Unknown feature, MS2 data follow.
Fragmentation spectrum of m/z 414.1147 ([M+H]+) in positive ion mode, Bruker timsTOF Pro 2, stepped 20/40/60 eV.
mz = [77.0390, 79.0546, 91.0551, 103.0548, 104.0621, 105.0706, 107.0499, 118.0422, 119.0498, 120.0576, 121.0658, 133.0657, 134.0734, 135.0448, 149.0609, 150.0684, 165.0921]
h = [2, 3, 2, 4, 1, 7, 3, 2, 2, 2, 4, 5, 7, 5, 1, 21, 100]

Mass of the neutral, [M+H]+ basis: 414.1147 - 1.0073 = 413.1074 Da
Formula: C19H24ClNO5S, +2.5 ppm, RDBE 8 (one of 193 candidates at 10 ppm).
Interpretation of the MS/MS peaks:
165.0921 C10H13O2+, loss of C9H12ClNO3S
135.0448 C8H7O2+, loss of C11H18ClNO3S
133.0657 C9H9O+, loss of C10H16ClNO4S
121.0658 C8H9O+, loss of C11H16ClNO4S; methoxybenzyl
105.0706 C8H9+, loss of C11H16ClNO5S
Annotated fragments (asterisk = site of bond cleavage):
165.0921 *CCc1ccc(OC)c(OC)c1
135.0448 *c1ccc(OC)c(OC)c1
Formula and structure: C19H24ClNO5S; Clc1cc(S(=O)(=O)NCCc2ccc(OC)c(OC)c2)c(OCC)cc1C
